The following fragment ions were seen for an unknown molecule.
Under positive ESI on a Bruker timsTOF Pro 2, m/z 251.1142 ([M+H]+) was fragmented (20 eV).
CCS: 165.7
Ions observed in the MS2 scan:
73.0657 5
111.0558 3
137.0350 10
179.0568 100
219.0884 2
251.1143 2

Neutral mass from [M+H]+: 251.1142 - 1.0073 = 250.1069 Da.
12 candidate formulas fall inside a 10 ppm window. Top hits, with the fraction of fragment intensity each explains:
C11H14N4O3 +1.3 ppm, 100%
C11H22O2S2 +3.2 ppm, 89%
C6H15ClN8O +4.8 ppm, 100%
C9H19N2O4P -5.3 ppm, 92%
C10H18O7 +6.7 ppm, 89%
Fragment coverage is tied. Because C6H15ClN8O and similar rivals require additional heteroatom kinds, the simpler C11H14N4O3 is chosen (+1.3 ppm; RDBE 7).
The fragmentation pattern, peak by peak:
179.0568 C7H7N4O2+, loss of C4H8O
73.0657 C4H9O+, loss of C7H6N4O2
Hit: 6-[3-(2-methoxypropan-2-yl)-1,2,4-oxadiazol-5-yl]-2-methyl-2,3-dihydropyridazin-3-one, C11H14N4O3, COC(C)(C)c1noc(-c2ccc(=O)n(C)n2)n1
